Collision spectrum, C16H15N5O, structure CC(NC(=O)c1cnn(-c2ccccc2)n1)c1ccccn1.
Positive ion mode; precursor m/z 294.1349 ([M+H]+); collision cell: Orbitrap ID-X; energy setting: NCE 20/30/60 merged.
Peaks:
dominant at m/z 106.0650 [C7H8N+].
intermediate at m/z 96.0443 / 172.0506 [C9H6N3O+] / 294.1353 [C16H16N5O+].
minor at m/z 78.0338 [C5H4N+] / 116.0495 / 117.0447 [C7H5N2+] / 189.0770 [C9H9N4O+] / 276.1247 [C16H14N5+].
